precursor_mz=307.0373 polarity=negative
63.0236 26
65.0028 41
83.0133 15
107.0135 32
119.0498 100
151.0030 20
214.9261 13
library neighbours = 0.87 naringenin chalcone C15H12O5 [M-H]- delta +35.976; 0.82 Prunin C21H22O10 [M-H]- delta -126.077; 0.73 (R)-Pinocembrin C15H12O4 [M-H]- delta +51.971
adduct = [M+Cl]-
neutral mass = 272.0685
formula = C15H12O5
class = Flavans
np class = Shikimates and Phenylpropanoids; Flavonoids
name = naringenin
smiles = c1(O)cc(O)c2c(c1)OC(c1ccc(O)cc1)CC2=O
instrument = Orbitrap ID-X
collision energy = NCE 60%
